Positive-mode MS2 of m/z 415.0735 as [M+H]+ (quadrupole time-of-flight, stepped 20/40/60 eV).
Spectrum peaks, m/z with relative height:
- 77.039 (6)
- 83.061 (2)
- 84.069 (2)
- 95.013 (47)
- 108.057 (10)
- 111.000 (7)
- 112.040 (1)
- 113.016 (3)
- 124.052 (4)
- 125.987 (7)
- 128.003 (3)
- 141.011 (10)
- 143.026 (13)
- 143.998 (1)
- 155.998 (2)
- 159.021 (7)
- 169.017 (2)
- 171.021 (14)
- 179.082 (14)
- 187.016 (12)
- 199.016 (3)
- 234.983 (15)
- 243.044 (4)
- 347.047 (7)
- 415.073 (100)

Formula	C17H19ClN2O6S
Smiles	COc1cc(S(=O)(=O)N2CCN(C(=O)c3ccco3)CC2)c(OC)cc1Cl
